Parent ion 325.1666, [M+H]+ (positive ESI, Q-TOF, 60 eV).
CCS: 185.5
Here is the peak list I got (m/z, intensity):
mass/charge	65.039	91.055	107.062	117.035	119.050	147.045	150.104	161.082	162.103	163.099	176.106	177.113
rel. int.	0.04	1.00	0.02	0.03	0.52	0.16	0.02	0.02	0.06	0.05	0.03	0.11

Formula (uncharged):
C18H20N4O2
Translate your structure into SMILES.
CN(C)c1cc2c(nn1)CCN(C(=O)c1ccc3c(c1)COC3)C2
